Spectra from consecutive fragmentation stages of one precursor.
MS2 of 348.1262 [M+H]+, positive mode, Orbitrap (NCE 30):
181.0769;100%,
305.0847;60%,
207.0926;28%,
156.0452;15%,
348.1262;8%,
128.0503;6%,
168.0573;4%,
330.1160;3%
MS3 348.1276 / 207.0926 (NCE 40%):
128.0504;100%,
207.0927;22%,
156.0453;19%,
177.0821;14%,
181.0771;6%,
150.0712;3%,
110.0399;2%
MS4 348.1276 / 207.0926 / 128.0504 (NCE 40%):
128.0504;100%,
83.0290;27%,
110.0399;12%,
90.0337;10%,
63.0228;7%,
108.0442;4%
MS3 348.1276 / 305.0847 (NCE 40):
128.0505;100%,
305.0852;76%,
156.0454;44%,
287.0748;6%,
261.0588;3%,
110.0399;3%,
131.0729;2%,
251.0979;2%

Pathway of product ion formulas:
C18H20ClFN3O+, minus C7H8ClN gives C11H12FN2O+
C18H20ClFN3O+, minus C2H5N gives C16H15ClFN2O+
Based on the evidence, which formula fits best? C18H19ClFN3O
Structure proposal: Cc1cc(C(=O)N2CCN(c3cc(Cl)ccc3C)CC2)ncc1F
